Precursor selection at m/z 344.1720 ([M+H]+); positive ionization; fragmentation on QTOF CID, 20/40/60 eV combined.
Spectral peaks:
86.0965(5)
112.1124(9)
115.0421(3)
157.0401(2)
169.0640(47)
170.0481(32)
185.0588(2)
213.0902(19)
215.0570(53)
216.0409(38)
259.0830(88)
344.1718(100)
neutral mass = 343.1644
formula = C17H21N5O3
smiles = O=C(NCCN1CCCCC1)c1ccn(-c2ccc([N+](=O)[O-])cc2)n1
